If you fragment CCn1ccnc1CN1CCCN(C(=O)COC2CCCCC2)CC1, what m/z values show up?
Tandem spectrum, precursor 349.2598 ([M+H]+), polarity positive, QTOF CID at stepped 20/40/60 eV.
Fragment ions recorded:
HIGH (>30%): 109.076	349.260 | MID (5-30%): 81.045	83.086	128.071	155.119	210.150	253.191
